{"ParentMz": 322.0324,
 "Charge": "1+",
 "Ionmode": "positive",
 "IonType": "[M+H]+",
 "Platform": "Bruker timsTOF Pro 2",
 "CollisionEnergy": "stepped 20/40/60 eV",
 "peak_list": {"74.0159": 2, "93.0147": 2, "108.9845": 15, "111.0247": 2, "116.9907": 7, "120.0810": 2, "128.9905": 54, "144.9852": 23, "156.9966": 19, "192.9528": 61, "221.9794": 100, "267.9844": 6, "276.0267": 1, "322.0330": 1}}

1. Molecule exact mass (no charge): 321.0238
2. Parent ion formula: C12H14ClFNO4S+
3. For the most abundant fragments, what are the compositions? 267.9844 C8H8ClFNO4S+, 221.9794 C7H6ClFNO2S+, 192.9528 C6H3ClFO2S+, 128.9905 C6H3ClF+
4. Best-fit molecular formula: C12H13ClFNO4S
5. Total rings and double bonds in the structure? 6
6. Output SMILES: O=C(O)CN(C1CCC1)S(=O)(=O)c1ccc(F)cc1Cl
